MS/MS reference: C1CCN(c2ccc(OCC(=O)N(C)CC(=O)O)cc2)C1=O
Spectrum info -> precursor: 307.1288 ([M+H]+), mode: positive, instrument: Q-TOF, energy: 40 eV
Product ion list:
122.060 <100>
162.092 <92>
190.087 <74>
160.076 <71>
178.087 <67>
177.079 <56>
176.071 <45>
69.034 <21>
102.055 <19>
74.060 <11>
106.065 <9>
144.081 <8>
Collision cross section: 160.8
